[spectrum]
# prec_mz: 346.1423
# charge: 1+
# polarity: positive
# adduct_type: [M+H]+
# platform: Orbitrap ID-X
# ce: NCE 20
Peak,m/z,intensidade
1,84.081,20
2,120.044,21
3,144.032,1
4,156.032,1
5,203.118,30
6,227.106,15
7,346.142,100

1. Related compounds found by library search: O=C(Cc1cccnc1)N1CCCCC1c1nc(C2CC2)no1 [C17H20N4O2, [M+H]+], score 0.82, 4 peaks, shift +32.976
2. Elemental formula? C17H20ClN5O
3. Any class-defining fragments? 84.081 = tetrahydropyridinium (piperidine type)
4. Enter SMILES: n1cccc(CC(=O)N2CCC(N(C)c3ncc(Cl)cn3)CC2)c1
